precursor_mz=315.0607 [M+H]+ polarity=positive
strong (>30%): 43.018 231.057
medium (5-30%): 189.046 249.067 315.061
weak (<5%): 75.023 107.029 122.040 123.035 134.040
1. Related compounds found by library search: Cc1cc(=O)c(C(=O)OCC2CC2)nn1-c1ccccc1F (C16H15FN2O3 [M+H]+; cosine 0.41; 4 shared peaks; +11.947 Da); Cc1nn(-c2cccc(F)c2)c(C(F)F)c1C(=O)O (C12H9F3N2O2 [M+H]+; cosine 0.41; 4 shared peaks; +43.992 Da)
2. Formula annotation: C16H11FN2O2S
3. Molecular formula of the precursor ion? C16H12FN2O2S+
4. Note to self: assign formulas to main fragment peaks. 231.057 C12H8FN2O2+, 189.046 C10H6FN2O+, 43.018 C2H3O+
5. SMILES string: CC(=O)c1nn(-c2ccc(F)cc2)cc1C(=O)c1cccs1
6. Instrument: Orbitrap ID-X, MSn scans merged into one pseudo-MS2
7. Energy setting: merged NCE 20/30/40/60
